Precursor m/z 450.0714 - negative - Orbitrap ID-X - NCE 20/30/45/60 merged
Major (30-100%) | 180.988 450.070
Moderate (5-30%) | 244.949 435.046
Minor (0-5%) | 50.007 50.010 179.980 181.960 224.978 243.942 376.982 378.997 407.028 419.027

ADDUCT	[M-H]-
NEUTRAL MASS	451.0791
NEUTRAL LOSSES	CH3 (a methyl radical) to 435.046
FORMULA	C20H22ClN3O3S2
RDBE	11
GROUPS	methoxy; secondary amine; aniline nitrogen; sulfonamide; benzene ring; piperazine; thiophene
SMILES	c1(NS(=O)(=O)c2sc3ccc(Cl)cc3c2C)ccc(OC)c(N2CCNCC2)c1
